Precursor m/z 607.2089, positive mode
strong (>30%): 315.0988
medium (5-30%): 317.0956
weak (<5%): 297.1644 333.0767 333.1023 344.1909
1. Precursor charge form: [2M+Na]+
2. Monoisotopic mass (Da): 292.1091
3. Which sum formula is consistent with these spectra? C14H17ClN4O
4. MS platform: Bruker timsTOF Pro 2
5. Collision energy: stepped 20/40/60 eV
6. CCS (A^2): 240.2
